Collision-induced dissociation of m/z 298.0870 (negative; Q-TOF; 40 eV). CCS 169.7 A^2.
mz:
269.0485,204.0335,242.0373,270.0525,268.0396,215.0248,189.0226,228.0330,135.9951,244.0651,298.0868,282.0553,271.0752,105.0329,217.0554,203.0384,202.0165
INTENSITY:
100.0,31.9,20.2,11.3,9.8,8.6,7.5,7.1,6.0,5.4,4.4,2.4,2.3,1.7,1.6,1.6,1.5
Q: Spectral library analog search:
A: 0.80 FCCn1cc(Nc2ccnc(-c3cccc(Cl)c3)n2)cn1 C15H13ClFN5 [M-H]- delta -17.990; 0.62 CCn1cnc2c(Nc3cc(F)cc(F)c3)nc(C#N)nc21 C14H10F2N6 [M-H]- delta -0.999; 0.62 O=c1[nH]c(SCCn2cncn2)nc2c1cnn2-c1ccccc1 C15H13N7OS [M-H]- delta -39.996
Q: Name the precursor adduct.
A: [M-H]-
Q: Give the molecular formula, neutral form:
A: C15H14ClN5
Q: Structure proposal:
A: CCn1cc(Nc2ccnc(-c3cccc(Cl)c3)n2)cn1
